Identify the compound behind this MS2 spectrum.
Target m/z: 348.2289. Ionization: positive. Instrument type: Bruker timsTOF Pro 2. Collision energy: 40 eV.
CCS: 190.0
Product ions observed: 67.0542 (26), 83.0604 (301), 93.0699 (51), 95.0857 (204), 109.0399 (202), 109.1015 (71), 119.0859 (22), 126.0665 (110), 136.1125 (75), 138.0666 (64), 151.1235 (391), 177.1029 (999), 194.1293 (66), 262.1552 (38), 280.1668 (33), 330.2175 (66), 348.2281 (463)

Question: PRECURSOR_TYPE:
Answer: [M+H]+
Question: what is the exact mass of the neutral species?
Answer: 347.2209
Question: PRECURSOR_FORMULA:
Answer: C19H30N3O3+
Question: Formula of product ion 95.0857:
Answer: C7H11+
Question: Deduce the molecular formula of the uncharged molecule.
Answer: C19H29N3O3
Question: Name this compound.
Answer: 2-(4-{[(3-cyclopentyl-1-methyl-1H-pyrazol-5-yl)formamido]methyl}cyclohexyl)acetic acid
Question: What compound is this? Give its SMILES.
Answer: Cn1nc(C2CCCC2)cc1C(=O)NCC1CCC(CC(=O)O)CC1
